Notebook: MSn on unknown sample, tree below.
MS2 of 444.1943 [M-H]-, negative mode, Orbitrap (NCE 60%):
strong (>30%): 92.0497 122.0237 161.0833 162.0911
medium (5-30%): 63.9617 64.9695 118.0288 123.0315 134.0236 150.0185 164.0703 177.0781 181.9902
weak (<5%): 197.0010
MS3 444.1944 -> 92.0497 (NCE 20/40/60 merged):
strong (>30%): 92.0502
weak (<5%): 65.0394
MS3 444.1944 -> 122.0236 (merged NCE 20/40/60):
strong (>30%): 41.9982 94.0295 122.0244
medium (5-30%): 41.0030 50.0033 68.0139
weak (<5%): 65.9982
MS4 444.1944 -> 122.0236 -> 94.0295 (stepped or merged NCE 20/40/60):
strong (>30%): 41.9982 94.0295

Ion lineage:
C23H30N3O4S- -(C17H24N2O4S)-> C6H6N-
Anyone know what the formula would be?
C23H31N3O4S
What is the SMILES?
CC(C)C(=O)Nc1ccc(S(=O)(=O)NCCCN2CCOC(c3ccccc3)C2)cc1
